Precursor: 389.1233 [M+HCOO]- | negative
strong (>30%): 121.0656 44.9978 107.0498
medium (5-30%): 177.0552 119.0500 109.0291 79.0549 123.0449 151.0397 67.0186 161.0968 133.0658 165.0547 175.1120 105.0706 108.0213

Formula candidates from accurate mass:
C16H12N10 (+1.3 ppm), C9H18F2N6O6 (-1.4 ppm), C13H29O4PS2 (+1.8 ppm), C10H19F3N6O2S (+2.5 ppm), C19H20O6 (-2.6 ppm); 36 CHNOPSFCl formulas within 5 ppm
Give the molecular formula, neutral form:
C19H20O6
Fragment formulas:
177.0552 C10H9O3-, 121.0656 C8H9O-, 119.0500 C8H7O-, 107.0498 C7H7O-, 44.9978 CHO2-
What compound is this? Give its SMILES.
C1CCC2=C3C1C1(CC(c4ccoc4)OC1=O)C(C)CC3(O)OC2=O
Instrument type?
Orbitrap ID-X
Collision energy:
NCE 60%
